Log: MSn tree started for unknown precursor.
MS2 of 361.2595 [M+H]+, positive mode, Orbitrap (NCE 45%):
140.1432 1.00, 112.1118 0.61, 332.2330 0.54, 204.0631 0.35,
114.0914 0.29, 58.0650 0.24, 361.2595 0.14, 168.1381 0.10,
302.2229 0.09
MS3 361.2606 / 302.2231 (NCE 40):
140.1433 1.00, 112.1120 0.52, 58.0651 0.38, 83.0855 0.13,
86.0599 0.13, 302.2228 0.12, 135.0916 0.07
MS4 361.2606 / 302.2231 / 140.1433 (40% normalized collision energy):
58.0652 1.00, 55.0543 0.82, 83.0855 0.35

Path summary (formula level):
C20H33N4O2+, minus C2H5NO gives C18H28N3O+, minus C9H10N2O gives C9H18N+
{"formula": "C20H32N4O2", "smiles": "CC(C(=O)N(C)C1CCCCC1)n1cnc2c1CCNC21CCOCC1"}
